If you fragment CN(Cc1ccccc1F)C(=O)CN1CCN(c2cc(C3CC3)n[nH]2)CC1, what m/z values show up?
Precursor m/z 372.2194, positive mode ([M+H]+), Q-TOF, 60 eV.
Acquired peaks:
m/z (Th);Height;Annotation
190.122;100;
175.099;66;
134.072;25;
162.104;25;
150.103;21;
82.066;11;C5H8N+
189.114;10;
124.088;10;
148.088;7;
205.145;7;C11H17N4+
136.087;7;C7H10N3+
109.045;5;C7H6F+
CCS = 197.7
